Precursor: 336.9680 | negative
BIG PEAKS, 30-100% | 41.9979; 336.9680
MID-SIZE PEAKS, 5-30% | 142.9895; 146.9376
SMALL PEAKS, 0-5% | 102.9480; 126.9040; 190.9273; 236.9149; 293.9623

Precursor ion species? [M-H]-. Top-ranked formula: C9H11IN2O4. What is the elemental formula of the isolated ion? C9H10IN2O4-. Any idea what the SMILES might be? O=c1[nH]c(=O)n(C2CCC(CO)O2)cc1I. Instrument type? Orbitrap ID-X. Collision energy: NCE 20.
